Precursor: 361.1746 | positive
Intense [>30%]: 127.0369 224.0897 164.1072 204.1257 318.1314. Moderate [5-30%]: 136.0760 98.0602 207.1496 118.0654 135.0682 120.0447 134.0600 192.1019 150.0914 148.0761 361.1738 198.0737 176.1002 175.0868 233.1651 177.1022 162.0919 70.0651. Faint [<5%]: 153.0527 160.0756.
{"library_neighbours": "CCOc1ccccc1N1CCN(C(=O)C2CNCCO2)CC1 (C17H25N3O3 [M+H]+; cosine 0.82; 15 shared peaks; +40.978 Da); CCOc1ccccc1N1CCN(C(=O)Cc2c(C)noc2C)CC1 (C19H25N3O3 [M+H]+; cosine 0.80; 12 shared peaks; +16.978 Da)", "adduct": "[M+H]+", "formula": "C17H23F3N2O3", "fragments": "224.0897 C9H13F3NO2+, 164.1072 C10H14NO+, 127.0369 C4H6F3O+", "smiles": "CCOc1ccccc1N1CCN(C(=O)C(C)OCC(F)(F)F)CC1", "instrument": "Bruker timsTOF Pro 2", "collision_energy": "40 eV", "ccs": "179.2"}
